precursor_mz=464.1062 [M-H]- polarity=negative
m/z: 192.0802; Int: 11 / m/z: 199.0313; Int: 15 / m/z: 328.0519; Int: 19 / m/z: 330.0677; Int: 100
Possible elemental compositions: C29H20ClNO3 (+0.7 ppm), C13H28ClN5O7S2 (+3.5 ppm), C35H15NO (-4.1 ppm); 165 CHNOPSFCl formulas within 5 ppm
Formula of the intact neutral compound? C29H20ClNO3
Label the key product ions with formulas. 330.0677 C21H13ClNO-, 328.0519 C21H11ClNO-
What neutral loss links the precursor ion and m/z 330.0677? C8H6O2
Canonical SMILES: O=C(O)c1cccc(CN2C(=O)C(=C(c3ccccc3)c3ccc(Cl)cc3)c3ccccc32)c1
MS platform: Orbitrap ID-X
Collision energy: 60% (normalized)
